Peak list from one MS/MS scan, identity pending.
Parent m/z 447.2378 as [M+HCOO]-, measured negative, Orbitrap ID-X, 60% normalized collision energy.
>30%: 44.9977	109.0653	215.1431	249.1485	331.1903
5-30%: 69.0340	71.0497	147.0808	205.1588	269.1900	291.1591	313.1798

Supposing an [M+HCOO]- ion, M works out to 447.2378 - 44.9982 = 402.2396 Da.
5 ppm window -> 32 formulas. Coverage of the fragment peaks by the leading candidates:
C17H31FN6O4 +1.3 ppm, 100%
C24H34O5 -2.6 ppm, 100%
C20H30N6O3 +4.1 ppm, 100%
C17H34N6O3S -4.3 ppm, 100%
Candidate C24H34O5 preferred (-2.6 ppm, RDBE 8); candidates such as C20H30N6O3 achieve the same coverage only with more heteroatom kinds.
How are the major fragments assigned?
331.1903 C20H27O4-, loss of C5H8O3
249.1485 C15H21O3-, loss of C10H14O4
215.1431 C15H19O-, loss of C10H16O6
109.0653 C7H9O-, loss of C18H26O6
44.9977 CHO2-, loss of C24H34O5
Compound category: Bile acids, alcohols and derivatives
These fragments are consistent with dehydrocholic acid, C24H34O5 (CC(CCC(=O)O)C1CCC2C3C(=O)CC4CC(=O)CCC4(C)C3CC(=O)C12C).
